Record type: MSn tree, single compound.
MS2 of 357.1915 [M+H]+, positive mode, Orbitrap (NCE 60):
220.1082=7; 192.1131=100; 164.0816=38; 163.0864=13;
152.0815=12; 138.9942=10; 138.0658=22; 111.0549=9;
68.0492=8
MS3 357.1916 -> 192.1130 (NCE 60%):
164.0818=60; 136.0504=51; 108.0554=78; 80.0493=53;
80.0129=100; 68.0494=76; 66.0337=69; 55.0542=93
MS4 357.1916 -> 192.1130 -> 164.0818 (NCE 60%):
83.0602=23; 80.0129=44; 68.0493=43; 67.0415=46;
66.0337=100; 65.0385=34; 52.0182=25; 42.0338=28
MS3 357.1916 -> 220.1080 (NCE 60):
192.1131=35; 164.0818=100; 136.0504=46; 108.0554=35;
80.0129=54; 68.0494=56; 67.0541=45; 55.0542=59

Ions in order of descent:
C19H25N4O3+ -(C9H11NO2)-> C10H14N3O+ -(C2H4)-> C8H10N3O+
C19H25N4O3+ -(C8H11NO)-> C11H14N3O2+
- Proposed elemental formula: C19H24N4O3
- Predicted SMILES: COc1ccc(C)cc1NC(=O)C1CCCN(c2ccc(=O)n(C)n2)C1
